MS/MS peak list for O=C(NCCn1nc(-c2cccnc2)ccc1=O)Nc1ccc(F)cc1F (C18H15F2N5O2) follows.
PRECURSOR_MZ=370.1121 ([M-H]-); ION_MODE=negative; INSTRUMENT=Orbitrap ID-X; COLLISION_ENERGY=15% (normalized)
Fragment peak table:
41.998   0.39 (CNO-)
128.031   0.30 (C6H4F2N-)
171.037   0.25
172.051   1.00 (C9H6N3O-)
197.052   0.09
370.111   0.15 (C18H14F2N5O2-)
